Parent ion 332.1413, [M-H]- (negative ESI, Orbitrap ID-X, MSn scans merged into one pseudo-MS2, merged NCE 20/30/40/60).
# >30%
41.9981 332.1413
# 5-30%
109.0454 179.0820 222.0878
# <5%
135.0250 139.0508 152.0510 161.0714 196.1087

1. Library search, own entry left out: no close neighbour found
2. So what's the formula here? C17H20FN3O3
3. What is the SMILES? C1(CNC(=O)Cc2ccc(F)cc2)CC(c2nc(C)no2)CC1O
